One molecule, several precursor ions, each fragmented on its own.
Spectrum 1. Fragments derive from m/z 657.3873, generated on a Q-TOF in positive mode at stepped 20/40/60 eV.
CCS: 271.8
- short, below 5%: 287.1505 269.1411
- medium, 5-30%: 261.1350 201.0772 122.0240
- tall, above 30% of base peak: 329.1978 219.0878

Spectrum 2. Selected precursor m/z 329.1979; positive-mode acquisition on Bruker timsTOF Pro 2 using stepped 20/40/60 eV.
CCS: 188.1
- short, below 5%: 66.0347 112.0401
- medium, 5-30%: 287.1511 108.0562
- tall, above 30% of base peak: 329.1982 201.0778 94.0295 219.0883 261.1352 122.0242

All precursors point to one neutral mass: 328.1900 from 657.3873 as [2M+H]+; 328.1906 from 329.1979 as [M+H]+.
Proposed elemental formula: C18H24N4O2
Which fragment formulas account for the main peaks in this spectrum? from the [M+H]+ precursor, 261.1352 C13H17N4O2+; 219.0883 C10H11N4O2+; 201.0778 C10H9N4O+; 122.0242 C6H4NO2+; 94.0295 C5H4NO+
SMILES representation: Cc1c(NC(=O)c2cccc(OC(C)C)n2)cnn1C1CCCC1
What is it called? N-(1-cyclopentyl-5-methyl-1H-pyrazol-4-yl)-6-(propan-2-yloxy)pyridine-2-carboxamide
